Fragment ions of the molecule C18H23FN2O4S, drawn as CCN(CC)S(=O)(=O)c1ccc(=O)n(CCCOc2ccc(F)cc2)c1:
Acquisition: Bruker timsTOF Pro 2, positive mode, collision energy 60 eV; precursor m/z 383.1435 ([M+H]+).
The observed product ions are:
idx	mz	relative abundance	ion
1	78.034	10
2	80.050	23
3	95.030	12	C6H4F+
4	106.066	29	C7H8N+
5	108.045	11
6	120.045	10
7	124.040	27
8	134.061	42	C8H8NO+
9	135.068	100	C8H9NO+
10	152.071	31
Ion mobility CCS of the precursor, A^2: 192.6
